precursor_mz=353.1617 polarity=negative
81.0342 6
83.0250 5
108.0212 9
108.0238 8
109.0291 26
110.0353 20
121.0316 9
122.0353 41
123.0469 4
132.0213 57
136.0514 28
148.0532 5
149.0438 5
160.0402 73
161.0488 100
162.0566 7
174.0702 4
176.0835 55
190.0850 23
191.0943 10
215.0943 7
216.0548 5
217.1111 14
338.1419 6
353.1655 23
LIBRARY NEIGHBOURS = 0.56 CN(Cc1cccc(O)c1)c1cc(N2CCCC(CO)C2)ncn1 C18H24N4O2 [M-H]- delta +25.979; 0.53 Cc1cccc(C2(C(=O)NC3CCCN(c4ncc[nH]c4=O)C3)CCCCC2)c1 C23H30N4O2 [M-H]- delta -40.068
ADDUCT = [M-H]-
NEUTRAL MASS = 354.1692
CANDIDATE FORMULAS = C19H22N4O3 (-0.6 ppm), C14H25F3N4OS (-3.2 ppm), C15H30O7S (-6.3 ppm); 52 CHNOPSFCl formulas within 10 ppm
FORMULA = C19H22N4O3
FRAGMENTS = 338.1419 C18H18N4O3-; 176.0835 C9H10N3O-; 162.0566 C9H8NO2-; 132.0213 C6H2N3O-; 108.0212 C4H2N3O-
SMILES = COc1ccc2oc(CNC3CCCN(c4ncc[nH]c4=O)C3)cc2c1
INSTRUMENT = Bruker timsTOF Pro 2
COLLISION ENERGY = 40 eV
CCS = 191.8
